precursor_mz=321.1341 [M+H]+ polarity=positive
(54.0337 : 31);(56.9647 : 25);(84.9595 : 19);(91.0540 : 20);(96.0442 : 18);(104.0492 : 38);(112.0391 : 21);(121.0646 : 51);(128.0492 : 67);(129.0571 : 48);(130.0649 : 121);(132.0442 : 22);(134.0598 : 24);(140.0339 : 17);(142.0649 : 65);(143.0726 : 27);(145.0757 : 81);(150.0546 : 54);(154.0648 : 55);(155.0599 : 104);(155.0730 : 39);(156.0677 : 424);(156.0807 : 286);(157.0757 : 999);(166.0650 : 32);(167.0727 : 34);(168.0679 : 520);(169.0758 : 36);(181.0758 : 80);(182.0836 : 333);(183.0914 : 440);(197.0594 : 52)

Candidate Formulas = C8H22F2N6OS2 (+1.1 ppm), C18H16N4O2 (-1.6 ppm), C11H21F4N2O2P (-2.7 ppm); 26 CHNOPSFCl formulas within 5 ppm
Formula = C18H16N4O2
Fragments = 183.0914 C12H11N2+; 168.0679 C11H8N2+; 157.0757 C10H9N2+
Smiles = NC(=O)c1cc(OC2CN(c3ccnc4ccccc34)C2)ccn1
Name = 4-{[1-(quinolin-4-yl)azetidin-3-yl]oxy}pyridine-2-carboxamide
Instrument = Orbitrap ID-X
Collision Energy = 60% (normalized)
